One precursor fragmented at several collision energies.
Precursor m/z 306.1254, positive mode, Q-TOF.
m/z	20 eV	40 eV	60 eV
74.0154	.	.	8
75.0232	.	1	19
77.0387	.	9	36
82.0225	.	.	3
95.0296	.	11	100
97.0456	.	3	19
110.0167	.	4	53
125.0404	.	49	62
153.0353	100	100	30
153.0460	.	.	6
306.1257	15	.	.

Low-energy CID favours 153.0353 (C8H6FO2+), whereas high-energy CID favours 95.0296 (C6H4F+).
1. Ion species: [M+H]+
2. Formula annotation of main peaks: 153.0353 C8H6FO2+; 125.0404 C7H6FO+; 97.0456 C6H6F+; 95.0296 C6H4F+; 77.0387 C6H5+; 75.0232 C6H3+
3. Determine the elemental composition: C15H16FN3O3
4. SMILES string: COc1cc(C(=O)N2CCC(c3nc(C)no3)C2)ccc1F
5. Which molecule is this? 5-[1-(4-fluoro-3-methoxybenzoyl)pyrrolidin-3-yl]-3-methyl-1,2,4-oxadiazole
